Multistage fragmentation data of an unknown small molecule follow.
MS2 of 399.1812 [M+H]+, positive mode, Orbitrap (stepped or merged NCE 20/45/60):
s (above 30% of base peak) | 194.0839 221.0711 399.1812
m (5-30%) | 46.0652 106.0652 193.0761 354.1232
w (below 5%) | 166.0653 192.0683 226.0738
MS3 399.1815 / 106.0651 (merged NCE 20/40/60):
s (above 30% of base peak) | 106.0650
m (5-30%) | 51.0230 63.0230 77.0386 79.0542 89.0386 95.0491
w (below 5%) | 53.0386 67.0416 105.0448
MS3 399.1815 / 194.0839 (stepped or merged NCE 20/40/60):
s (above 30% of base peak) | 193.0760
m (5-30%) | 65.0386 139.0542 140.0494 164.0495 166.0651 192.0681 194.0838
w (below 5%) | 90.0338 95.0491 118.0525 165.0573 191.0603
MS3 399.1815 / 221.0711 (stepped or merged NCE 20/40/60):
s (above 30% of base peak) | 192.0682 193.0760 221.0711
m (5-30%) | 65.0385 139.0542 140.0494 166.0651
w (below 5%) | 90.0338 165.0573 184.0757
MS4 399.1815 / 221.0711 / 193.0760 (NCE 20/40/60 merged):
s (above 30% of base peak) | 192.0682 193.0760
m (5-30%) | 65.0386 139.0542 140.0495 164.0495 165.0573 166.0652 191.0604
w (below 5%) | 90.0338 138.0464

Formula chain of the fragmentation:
C24H23N4O2+, minus C17H15N3O2 gives C7H8N+
C24H23N4O2+, minus C11H13N2O2 gives C13H10N2+
C24H23N4O2+, minus C10H14N2O gives C14H9N2O+, minus CO gives C13H9N2+
State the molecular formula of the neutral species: C24H22N4O2. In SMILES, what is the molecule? CN(C)C(=O)Cc1ccc(NC(=O)c2ccc(-n3cnc4ccccc43)cc2)cc1.
